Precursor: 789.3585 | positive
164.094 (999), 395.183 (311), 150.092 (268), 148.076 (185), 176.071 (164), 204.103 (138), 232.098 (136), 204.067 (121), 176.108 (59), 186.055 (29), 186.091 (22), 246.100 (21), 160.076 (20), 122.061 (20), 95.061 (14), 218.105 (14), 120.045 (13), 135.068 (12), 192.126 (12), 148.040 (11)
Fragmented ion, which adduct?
[2M+H]+
Neutral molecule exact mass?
394.1753
So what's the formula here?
C20H22N6O3
Fragment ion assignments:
395.183 C20H23N6O3+, 176.071 C10H10NO2+, 164.094 C7H10N5+, 150.092 C9H12NO+, 148.076 C9H10NO+
SMILES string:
n1cc(NCC)ncc1-c1noc(C2CC(=O)N(c3ccccc3OCC)C2)n1
Instrument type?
Bruker timsTOF Pro 2
Energy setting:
60 eV
CCS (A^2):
268.4
